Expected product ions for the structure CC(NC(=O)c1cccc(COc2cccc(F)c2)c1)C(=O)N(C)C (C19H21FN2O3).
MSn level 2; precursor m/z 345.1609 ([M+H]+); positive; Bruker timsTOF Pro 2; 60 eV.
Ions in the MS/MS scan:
(89.039,30) (C7H5+); (90.047,100) (C7H6+); (118.042,66) (C8H6O+); (152.062,3) (C12H8+)
(153.070,3) (C12H9+); (229.066,4) (C14H10FO2+)
Collision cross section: 249.9
